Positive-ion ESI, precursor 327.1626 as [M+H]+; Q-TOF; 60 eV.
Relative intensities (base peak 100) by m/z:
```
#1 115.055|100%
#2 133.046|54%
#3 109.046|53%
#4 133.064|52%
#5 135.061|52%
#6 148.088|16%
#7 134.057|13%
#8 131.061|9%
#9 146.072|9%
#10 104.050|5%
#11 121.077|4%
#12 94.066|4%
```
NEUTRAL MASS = 326.1543
PRECURSOR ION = C18H20FN4O+
FRAGMENTS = 135.061 C9H8F+; 133.046 C9H6F+; 109.046 C7H6F+
DIAGNOSTIC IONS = 109.046 = fluorobenzyl
FORMULA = C18H19FN4O
RDBE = 11
GROUPS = amide, aniline nitrogen, benzene ring, pyrrolidine, aryl fluoride
SMILES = Nc1ccc(C2CCCN2C(=O)C2(c3ccccc3F)CC2)nn1
